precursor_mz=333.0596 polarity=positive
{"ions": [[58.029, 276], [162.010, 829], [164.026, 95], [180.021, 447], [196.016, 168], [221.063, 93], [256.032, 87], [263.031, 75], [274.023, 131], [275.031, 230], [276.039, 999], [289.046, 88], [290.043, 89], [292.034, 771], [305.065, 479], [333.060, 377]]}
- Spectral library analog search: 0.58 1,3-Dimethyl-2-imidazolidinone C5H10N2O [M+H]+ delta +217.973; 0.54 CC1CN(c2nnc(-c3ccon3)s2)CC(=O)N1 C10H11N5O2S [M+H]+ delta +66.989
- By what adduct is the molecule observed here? [M+H]+
- Which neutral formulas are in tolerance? C8H15F2N4O4PS (+1.1 ppm), C17H11ClF2N2O (-1.4 ppm), C14H14F2O5S (-2.0 ppm), C20H12O3S (+4.8 ppm), C14H12ClF3N2O2 (-4.9 ppm); 52 CHNOPSFCl formulas within 5 ppm
- Which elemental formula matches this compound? C17H11ClF2N2O
- Key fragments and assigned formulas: 305.065 C16H12ClF2N2+; 276.039 C15H9ClF2N+; 275.031 C15H8ClF2N+; 162.010 C9H5ClN+; 58.029 C2H4NO+
- How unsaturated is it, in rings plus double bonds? 12
- Which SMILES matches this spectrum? CNC(=O)c1cc(-c2c(F)cccc2F)nc2ccc(Cl)cc12
- MS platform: Orbitrap ID-X
- Energy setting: NCE 60%
